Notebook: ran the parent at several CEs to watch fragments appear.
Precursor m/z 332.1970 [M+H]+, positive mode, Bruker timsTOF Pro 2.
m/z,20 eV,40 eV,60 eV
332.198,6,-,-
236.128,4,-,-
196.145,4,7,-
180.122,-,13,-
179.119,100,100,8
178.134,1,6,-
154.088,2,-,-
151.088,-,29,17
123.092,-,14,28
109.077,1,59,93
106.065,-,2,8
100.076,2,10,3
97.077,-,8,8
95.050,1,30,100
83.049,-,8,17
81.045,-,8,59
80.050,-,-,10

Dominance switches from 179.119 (C10H15N2O+) to 95.050 (C6H7O+) across the collision energy range.
{"fragments": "179.119 C10H15N2O+, 151.088 C8H11N2O+, 123.092 C7H11N2+, 109.077 C6H9N2+, 95.050 C6H7O+, 83.049 C5H7O+, 81.045 C4H5N2+, 80.050 C5H6N+", "formula": "C18H25N3O3", "smiles": "C1COC(c2cnn(CC)c2)C(NC(=O)CCc2ccc(C)o2)C1"}
